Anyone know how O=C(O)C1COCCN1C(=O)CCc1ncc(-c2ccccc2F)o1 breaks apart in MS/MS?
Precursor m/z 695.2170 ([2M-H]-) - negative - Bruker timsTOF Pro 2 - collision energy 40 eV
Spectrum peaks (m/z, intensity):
DOMINANT (over 30%) at m/z 234.0572; 303.1148 [C16H16FN2O3-]; 347.1048 [C17H16FN2O5-].
INTERMEDIATE (5 to 30%) at m/z 130.0507 [C5H8NO3-]; 283.1085 [C16H15N2O3-].
MINOR (up to 5%) at m/z 132.0456; 152.0711 [C8H10NO2-]; 162.0358 [C9H5FNO-]; 196.0771; 207.0772 [C10H11N2O3-].
Collision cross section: 242.2
